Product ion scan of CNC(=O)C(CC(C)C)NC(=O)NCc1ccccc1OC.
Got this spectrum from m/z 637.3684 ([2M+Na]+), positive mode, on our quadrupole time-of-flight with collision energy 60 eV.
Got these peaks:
<pre>
    167.1152 | 5 (C7H16N2NaO+)
    167.1182 | 2 (C9H15N2O+)
    193.0956 | 16 (C8H14N2NaO2+)
    330.1791 | 100 (C16H25N3NaO3+)
</pre>
CCS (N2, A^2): 257.8
